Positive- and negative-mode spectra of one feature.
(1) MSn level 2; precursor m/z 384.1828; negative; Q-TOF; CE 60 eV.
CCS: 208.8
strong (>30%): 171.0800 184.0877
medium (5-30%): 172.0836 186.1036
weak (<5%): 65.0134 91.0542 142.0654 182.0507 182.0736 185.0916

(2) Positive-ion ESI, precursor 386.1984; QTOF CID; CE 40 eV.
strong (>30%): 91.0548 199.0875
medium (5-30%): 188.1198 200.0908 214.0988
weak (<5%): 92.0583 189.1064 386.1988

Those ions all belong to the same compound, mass 385.1901 from 384.1828 as [M-H]-; 385.1911 from 386.1984 as [M+H]+.
Formula: C23H23N5O
Fragments: from the [M+H]+ precursor, 214.0988 C12H12N3O+; 199.0875 C12H11N2O+; 188.1198 C11H14N3+; 91.0548 C7H7+
Smiles: n1(Cc2ccccc2)ncc(C(=O)Nc2cc(-c3ccccc3C)nn2C)c1C
